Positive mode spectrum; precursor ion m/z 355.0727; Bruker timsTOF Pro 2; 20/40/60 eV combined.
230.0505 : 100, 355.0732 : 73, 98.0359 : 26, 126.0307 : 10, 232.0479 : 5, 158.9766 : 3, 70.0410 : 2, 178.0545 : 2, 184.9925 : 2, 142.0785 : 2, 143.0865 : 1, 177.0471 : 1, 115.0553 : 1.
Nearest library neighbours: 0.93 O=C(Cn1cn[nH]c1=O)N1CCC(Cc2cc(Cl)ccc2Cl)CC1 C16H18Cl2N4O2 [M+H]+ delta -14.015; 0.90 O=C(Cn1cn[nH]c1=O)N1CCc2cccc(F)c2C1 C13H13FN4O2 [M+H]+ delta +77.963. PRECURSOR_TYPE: [M+H]+. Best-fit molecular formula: C15H16Cl2N4O2. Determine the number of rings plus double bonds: 9. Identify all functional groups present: amide, benzene ring, piperidine, aryl chloride. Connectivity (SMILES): O=C(Cn1cn[nH]c1=O)N1CCC(c2c(Cl)cccc2Cl)CC1. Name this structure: 4-{2-[4-(2,6-dichlorophenyl)piperidin-1-yl]-2-oxoethyl}-4,5-dihydro-1H-1,2,4-triazol-5-one.
